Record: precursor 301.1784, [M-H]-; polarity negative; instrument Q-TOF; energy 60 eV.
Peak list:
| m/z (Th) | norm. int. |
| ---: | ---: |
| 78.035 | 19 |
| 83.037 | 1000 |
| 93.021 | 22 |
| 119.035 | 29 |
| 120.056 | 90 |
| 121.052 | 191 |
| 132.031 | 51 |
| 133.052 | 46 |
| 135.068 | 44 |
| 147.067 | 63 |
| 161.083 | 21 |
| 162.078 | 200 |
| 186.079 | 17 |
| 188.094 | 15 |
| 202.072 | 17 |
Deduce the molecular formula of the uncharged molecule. C15H22N6O. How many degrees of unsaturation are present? 8. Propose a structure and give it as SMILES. CCc1cc(NC2CC(=O)N(C(C)(C)C)C2)n2ncnc2n1. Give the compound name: 1-tert-butyl-4-({5-ethyl-[1,2,4]triazolo[1,5-a]pyrimidin-7-yl}amino)pyrrolidin-2-one.
